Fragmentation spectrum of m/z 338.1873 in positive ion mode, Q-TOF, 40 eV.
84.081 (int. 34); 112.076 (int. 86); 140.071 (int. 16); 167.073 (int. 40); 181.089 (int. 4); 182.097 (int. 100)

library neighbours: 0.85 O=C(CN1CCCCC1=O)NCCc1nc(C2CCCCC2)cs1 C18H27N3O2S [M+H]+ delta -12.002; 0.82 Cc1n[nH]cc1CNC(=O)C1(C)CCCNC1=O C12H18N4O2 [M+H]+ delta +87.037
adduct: [M+H]+
neutral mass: 337.1790
formula: C20H23N3O2
fragments: 182.097 C13H12N+; 181.089 C13H11N+; 167.073 C12H9N+; 140.071 C7H10NO2+; 112.076 C6H10NO+; 84.081 C5H10N+
diagnostic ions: 84.081 = tetrahydropyridinium (piperidine type)
smiles: Cc1cccc(C(NC(=O)CN2CCCCC2=O)c2ccccn2)c1
name: N-[(3-methylphenyl)(pyridin-2-yl)methyl]-2-(2-oxopiperidin-1-yl)acetamide
